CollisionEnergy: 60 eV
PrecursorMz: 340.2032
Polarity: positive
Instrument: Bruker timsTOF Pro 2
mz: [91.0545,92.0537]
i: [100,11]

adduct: [M+H]+
formula: C20H25N3O2
fragments: 91.0545 C7H7+
smiles: Cc1ccc(C(=O)NC2CN(Cc3ccccc3)CCC2CO)nc1
